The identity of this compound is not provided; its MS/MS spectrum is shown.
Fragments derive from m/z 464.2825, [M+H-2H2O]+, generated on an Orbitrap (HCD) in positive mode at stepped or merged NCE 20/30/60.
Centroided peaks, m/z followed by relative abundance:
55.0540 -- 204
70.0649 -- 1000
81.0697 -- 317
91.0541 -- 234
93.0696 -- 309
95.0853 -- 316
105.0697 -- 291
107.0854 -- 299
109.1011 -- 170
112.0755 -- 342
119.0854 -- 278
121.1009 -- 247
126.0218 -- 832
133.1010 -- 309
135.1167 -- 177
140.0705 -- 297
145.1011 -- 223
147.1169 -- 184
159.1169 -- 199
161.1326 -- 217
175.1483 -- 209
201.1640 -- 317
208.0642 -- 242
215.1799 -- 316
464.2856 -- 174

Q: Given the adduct [M+H-2H2O]+, what is the neutral mass? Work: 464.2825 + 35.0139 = 499.2964 Da.
54 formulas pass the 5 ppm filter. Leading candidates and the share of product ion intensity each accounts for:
C26H45NO6S -0.8 ppm, 100%
C24H39F2N5O4 -1.3 ppm, 100%
C25H43FN3O4P -2.3 ppm, 100%
C21H40F3N5O5 -3.6 ppm, 100%
Fragment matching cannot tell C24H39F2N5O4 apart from C26H45NO6S; the correct formula is C26H45NO6S (-0.8 ppm, RDBE 5).
Working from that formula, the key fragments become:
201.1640 C15H21+, loss of C11H21NO4S
126.0218 C2H8NO3S+, loss of C24H34O
112.0755 C6H10NO+, loss of C20H32O3S
81.0697 C6H9+, loss of C20H33NO4S
70.0649 C4H8N+, loss of C22H34O4S
The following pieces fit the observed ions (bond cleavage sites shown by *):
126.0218 *NCCS(=O)(=O)O
112.0755 *CNC(=O)CCC(*)C
The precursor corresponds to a C26H45NO6S species with structure CC(CCC(=O)NCCS(=O)(=O)O)C1CCC2C3C(O)CC4CC(O)CCC4(C)C3CCC12C.
Biosynthetic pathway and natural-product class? Terpenoids > Steroids
Where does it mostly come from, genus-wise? Homo
